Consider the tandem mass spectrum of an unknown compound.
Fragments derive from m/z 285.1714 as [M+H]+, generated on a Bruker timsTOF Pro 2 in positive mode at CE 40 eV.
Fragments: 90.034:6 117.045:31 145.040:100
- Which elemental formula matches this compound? C16H20N4O
- Connectivity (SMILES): O=C(c1ccc2[nH]ncc2c1)N1CCN(CC2CC2)CC1
